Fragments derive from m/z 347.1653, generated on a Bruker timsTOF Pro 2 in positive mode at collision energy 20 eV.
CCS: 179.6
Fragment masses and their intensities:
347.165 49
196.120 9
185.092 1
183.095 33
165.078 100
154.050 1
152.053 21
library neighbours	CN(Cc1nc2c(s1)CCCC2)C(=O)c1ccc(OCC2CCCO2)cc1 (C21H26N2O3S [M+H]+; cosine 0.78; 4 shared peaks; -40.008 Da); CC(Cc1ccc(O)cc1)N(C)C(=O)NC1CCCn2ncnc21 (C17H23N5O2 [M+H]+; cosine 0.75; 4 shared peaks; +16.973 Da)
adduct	[M+H]+
candidate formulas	C16H22N6OS (+1.3 ppm), C17H24F2O5 (-3.3 ppm), C14H25F3O6 (-6.6 ppm), C13H28FO7P (+6.8 ppm); 60 CHNOPSFCl formulas within 10 ppm
formula	C16H22N6OS
fragments	196.120 C8H14N5O+, 183.095 C9H15N2S+, 165.078 C7H9N4O+, 152.053 C8H10NS+
rdbe	9
name	1-[4-(dimethylamino)pyrimidin-5-yl]-3-methyl-3-(2-methyl-4,5,6,7-tetrahydro-1,3-benzothiazol-7-yl)urea
smiles	Cc1nc2c(s1)C(N(C)C(=O)Nc1cncnc1N(C)C)CCC2
